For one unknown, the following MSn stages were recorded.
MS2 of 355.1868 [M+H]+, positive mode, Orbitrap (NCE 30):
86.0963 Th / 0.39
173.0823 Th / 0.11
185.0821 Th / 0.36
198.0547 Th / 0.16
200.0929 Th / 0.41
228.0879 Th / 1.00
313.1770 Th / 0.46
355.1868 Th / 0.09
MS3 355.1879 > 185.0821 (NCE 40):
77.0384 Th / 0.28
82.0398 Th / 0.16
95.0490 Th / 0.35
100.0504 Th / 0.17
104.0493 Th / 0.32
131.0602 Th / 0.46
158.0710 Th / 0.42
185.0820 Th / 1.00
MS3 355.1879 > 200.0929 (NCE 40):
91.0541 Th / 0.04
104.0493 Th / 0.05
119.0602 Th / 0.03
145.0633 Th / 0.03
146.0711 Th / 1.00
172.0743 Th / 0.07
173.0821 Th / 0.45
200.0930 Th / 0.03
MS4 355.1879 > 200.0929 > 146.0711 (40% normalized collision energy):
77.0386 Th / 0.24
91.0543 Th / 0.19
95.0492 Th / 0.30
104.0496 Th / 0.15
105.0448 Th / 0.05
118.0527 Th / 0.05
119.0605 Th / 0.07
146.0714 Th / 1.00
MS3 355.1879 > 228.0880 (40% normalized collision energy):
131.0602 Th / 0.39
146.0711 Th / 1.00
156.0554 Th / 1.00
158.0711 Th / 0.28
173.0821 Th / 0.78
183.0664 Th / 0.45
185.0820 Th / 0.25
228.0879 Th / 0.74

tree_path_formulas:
C18H23N6O2+ -(C8H13NO2)-> C10H10N5+ -(C2H2N2)-> C8H8N3+
C18H23N6O2+ -(C7H13NO)-> C11H10N5O+
Formula	C18H22N6O2
Smiles	CC(=O)NC(CC(C)C)c1nc(Cc2nncn2-c2ccccc2)no1
